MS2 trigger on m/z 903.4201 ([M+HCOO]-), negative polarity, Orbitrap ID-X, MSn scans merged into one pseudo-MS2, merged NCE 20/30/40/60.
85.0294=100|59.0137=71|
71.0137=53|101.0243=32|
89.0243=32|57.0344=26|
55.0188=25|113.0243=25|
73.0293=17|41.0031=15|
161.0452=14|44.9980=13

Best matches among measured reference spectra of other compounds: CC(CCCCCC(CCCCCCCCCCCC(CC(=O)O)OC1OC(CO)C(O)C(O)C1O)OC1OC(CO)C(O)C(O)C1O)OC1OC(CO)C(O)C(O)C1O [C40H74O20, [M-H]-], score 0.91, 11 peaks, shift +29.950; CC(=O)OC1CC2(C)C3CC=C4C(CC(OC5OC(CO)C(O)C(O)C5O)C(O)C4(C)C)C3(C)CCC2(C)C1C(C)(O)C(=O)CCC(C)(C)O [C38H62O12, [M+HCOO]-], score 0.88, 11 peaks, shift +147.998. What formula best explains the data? C42H66O18. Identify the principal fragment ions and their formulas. 113.0243 C5H5O3-; 101.0243 C4H5O3-; 89.0243 C3H5O3-; 85.0294 C4H5O2-; 71.0137 C3H3O2-; 59.0137 C2H3O2-; 57.0344 C3H5O-; 55.0188 C3H3O-. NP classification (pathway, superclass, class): Terpenoids / Steroids. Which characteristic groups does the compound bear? lactone; alcohol; methoxy; glycoside; steroid-type tetracycle. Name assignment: Thevetin B. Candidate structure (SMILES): COC1C(O)C(OC2CCC3(C)C(CCC4C3CCC3(C)C(C5=CC(=O)OC5)CCC43O)C2)OC(C)C1OC1OC(COC2OC(CO)C(O)C(O)C2O)C(O)C(O)C1O. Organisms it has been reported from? Thevetia peruviana, Thevetia neriifolia, among others.
